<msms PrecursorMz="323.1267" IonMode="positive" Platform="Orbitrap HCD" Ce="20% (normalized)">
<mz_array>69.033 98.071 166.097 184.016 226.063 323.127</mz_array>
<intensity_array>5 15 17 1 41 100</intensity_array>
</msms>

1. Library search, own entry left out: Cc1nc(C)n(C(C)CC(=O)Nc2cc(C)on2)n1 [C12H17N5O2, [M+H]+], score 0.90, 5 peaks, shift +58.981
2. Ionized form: [M+H]+
3. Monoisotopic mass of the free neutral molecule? 322.1197
4. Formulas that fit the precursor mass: C15H19ClN4O2 (-0.7 ppm), C15H27ClOS2 (+0.7 ppm), C10H16F2N6O4 (-2.1 ppm); 31 CHNOPSFCl formulas within 5 ppm
5. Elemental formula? C15H19ClN4O2
6. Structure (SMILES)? COc1ccc(Cl)cc1NC(=O)C(C)Cn1nc(C)nc1C
